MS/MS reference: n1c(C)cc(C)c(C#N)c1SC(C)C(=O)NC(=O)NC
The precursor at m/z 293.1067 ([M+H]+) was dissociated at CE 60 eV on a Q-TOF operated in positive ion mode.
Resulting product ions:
#m/z|int
130.0651|36
132.0685|18
132.0812|19
142.0531|33
148.0218|18
149.0299|37
157.0764|42
158.0832|28
162.0379|58
164.0537|53
175.0331|78
176.0407|56
176.0531|55
177.0580|35
189.0489|46
191.0647|52
201.0485|26
203.0279|56
204.0356|85
219.0590|100
Ion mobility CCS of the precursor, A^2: 166.7
